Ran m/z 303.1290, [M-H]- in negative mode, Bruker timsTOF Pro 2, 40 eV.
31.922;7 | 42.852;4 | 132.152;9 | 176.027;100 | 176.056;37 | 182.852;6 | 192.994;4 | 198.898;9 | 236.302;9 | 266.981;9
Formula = C15H20N4OS
Fragments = 176.027 C8H6N3S-
Rdbe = 8
Smiles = CC(C)(C)C(=O)NCCNc1cncc(-c2cccs2)n1
